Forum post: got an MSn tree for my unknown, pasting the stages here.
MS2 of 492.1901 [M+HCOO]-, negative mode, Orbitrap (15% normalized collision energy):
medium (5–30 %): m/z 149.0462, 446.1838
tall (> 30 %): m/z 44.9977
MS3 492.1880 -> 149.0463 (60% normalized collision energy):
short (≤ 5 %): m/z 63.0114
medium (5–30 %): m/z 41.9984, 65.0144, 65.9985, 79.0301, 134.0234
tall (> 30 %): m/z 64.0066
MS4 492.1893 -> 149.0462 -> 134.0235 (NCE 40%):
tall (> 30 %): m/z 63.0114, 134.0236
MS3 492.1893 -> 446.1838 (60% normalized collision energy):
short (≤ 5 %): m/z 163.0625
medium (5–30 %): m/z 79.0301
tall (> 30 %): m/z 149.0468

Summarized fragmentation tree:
C25H26N5O6- -(C19H21NO5)-> C6H5N4O-
C25H26N5O6- -(CH2O2)-> C24H24N5O4-
formula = C24H25N5O4
smiles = COc1cccc(C(O)CN(Cc2ccccc2)C(=O)Cn2cnc3c(cnn3C)c2=O)c1
